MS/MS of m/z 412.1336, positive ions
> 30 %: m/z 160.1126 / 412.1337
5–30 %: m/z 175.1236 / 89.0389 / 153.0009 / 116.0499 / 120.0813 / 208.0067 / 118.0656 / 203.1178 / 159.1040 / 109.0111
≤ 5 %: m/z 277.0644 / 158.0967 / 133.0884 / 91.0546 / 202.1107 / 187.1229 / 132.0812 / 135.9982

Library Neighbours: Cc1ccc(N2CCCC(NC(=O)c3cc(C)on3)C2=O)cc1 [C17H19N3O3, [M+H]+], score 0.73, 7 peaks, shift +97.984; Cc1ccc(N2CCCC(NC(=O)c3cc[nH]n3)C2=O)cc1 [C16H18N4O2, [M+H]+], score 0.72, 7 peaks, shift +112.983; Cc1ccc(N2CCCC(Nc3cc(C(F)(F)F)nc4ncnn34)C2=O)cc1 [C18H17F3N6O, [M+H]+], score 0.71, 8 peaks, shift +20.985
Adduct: [M+H]+
Formula: C21H21N3O4S
Smiles: Cc1ccc(N2CCCC(NS(=O)(=O)c3ccccc3-c3ccno3)C2=O)cc1
Instrument: Bruker timsTOF Pro 2
Collision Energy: stepped 20/40/60 eV
Ccs: 193.5
